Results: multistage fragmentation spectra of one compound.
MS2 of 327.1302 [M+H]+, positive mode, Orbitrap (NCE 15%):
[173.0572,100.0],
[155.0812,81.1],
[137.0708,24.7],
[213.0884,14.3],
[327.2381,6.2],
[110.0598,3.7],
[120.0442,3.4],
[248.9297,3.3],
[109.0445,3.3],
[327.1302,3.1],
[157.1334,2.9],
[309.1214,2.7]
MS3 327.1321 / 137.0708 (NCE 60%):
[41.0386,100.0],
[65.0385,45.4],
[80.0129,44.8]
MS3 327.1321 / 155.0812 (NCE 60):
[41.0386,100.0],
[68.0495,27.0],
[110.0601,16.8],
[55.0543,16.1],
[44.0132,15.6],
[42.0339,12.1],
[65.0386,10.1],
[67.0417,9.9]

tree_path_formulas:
C16H18F3N2O2+, minus C9H9F3O gives C7H9N2O+
C16H18F3N2O2+, minus C9H7F3 gives C7H11N2O2+
{"formula": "C16H17F3N2O2", "smiles": "O=C(NC(CC(F)(F)F)c1ccccc1)C1CC(C2CC2)=NO1"}
